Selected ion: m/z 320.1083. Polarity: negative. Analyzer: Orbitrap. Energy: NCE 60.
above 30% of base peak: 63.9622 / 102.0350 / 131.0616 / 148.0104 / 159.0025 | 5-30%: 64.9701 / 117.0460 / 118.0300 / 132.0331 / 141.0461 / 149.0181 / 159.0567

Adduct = [M-H]-
Fragments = 159.0025 C8H3N2S-; 149.0181 C7H5N2S-; 148.0104 C7H4N2S-; 141.0461 C9H5N2-; 131.0616 C8H7N2-; 117.0460 C7H5N2-; 102.0350 C7H4N-; 63.9622 O2S-
Formula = C15H19N3O3S
Smiles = N#Cc1ccc(S(=O)(=O)N2CCCC3CC32)c(NCCO)c1
